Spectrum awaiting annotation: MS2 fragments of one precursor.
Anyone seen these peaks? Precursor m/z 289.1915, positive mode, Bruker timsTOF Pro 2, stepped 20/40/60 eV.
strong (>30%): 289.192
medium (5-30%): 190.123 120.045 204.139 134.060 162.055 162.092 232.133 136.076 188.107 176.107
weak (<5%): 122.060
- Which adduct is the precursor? [M+H]+
- Mass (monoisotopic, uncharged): 288.1838
- What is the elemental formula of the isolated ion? C17H25N2O2+
- List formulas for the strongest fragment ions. 232.133 C14H18NO2+; 204.139 C13H18NO+; 190.123 C12H16NO+; 162.092 C10H12NO+; 162.055 C9H8NO2+; 136.076 C8H10NO+; 134.060 C8H8NO+; 120.045 C7H6NO+
- Fragment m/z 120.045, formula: C7H6NO+
- What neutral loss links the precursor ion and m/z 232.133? C3H7N
- Molecular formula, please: C17H24N2O2
- RDBE: 7
- What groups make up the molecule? amide, aniline nitrogen, benzene ring, piperidine
- Structure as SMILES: C(Oc1ccccc1N1CCCC(C)C1)C(=O)NC1CC1
